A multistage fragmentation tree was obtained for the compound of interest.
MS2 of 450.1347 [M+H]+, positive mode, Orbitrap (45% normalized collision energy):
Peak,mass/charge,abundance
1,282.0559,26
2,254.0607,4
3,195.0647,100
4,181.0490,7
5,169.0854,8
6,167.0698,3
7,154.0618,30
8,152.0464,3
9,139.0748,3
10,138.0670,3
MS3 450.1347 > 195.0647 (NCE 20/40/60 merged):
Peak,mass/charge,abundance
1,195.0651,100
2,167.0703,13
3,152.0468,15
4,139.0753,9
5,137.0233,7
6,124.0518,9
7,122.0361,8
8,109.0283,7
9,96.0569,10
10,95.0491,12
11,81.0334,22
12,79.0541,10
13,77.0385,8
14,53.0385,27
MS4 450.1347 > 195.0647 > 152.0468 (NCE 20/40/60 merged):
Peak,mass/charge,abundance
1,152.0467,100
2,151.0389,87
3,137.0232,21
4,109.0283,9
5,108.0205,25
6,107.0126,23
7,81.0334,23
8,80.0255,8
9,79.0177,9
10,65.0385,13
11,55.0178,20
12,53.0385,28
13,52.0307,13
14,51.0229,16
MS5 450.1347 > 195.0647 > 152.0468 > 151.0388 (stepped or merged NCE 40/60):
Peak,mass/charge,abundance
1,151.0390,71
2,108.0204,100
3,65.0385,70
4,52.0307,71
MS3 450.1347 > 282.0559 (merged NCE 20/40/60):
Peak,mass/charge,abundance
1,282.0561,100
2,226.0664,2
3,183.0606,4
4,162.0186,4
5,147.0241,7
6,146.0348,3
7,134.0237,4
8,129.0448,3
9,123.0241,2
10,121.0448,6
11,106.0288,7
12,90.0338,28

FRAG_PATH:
C25H21FNO6+ -(C15H10FNO2)-> C10H11O4+ -(C2H3O)-> C8H8O3+ -(H)-> C8H7O3+
C25H21FNO6+ -(C9H12O3)-> C16H9FNO3+
1. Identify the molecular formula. C25H20FNO6
2. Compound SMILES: COc1cc(C(=O)Nc2ccc3oc(-c4ccccc4F)cc(=O)c3c2)cc(OC)c1OC
